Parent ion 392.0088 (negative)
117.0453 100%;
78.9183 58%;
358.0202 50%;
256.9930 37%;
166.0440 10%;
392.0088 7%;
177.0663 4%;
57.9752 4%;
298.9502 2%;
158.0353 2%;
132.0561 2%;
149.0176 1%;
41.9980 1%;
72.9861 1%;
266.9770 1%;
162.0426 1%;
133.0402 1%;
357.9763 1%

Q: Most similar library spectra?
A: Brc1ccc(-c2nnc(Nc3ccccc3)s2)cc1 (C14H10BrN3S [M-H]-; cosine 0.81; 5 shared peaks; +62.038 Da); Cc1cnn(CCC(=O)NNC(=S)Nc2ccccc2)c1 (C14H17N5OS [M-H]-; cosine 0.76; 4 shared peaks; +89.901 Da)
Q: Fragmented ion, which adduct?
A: [M-H]-
Q: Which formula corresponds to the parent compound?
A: C16H16BrN3O2S
Q: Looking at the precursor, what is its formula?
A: C16H15BrN3O2S-
Q: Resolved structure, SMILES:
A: COc1ccc(CC(=O)NNC(=S)Nc2ccccc2)cc1Br
Q: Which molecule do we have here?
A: 1-[[2-(3-bromo-4-methoxyphenyl)acetyl]amino]-3-phenylthiourea
Q: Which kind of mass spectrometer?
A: Orbitrap ID-X
Q: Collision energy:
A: stepped or merged NCE 20/30/60
